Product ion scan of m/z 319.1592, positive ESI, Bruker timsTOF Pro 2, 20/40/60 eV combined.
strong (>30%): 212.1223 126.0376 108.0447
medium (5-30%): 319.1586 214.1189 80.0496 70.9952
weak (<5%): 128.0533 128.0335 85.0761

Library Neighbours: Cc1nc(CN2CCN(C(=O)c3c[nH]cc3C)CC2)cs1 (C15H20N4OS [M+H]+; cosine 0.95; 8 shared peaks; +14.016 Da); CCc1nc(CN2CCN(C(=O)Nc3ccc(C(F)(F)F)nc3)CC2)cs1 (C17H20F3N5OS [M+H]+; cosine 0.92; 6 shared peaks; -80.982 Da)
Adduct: [M+H]+
Candidate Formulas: C16H22N4OS (+1.5 ppm), C13H20F6N2 (-3.6 ppm), C15H26O5S (+5.7 ppm), C18H20F2N2O (-7.7 ppm), C20H24ClF (-9.8 ppm); 33 CHNOPSFCl formulas within 10 ppm
Formula: C16H22N4OS
Smiles: CCc1nc(CN2CCN(C(=O)c3c[nH]cc3C)CC2)cs1
